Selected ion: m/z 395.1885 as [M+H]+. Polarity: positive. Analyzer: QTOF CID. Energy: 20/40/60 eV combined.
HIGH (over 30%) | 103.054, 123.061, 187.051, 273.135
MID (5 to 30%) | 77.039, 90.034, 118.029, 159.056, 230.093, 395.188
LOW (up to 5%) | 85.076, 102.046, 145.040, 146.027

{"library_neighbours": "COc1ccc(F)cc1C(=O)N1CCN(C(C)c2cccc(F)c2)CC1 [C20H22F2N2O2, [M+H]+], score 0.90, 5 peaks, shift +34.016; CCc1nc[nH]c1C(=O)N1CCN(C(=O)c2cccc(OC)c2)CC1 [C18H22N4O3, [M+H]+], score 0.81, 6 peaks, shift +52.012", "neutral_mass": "394.1805", "formula": "C22H23FN4O2", "fragments": "273.135 C14H17N4O2+, 187.051 C10H7N2O2+, 159.056 C9H7N2O+, 123.061 C8H8F+, 103.054 C8H7+", "groups": "amide; tertiary amine; benzene ring; piperazine; aryl fluoride", "smiles": "Cc1nnc(-c2cccc(C(=O)N3CCN(C(C)c4cccc(F)c4)CC3)c2)o1"}
